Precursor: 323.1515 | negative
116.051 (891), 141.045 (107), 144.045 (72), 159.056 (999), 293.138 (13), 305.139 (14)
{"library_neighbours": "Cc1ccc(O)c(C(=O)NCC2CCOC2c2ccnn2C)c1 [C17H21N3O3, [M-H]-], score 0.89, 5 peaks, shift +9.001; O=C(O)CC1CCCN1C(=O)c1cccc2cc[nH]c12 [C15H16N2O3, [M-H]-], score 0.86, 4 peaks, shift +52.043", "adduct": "[M-H]-", "formula": "C18H20N4O2", "fragments": "159.056 C9H7N2O-; 144.045 C9H6NO-; 141.045 C9H5N2-; 116.051 C8H6N-", "smiles": "Cn1cc(C2CN(C(=O)c3cc4ccccc4[nH]3)CC2CO)cn1", "instrument": "Bruker timsTOF Pro 2", "collision_energy": "40 eV", "ccs": "182.4"}
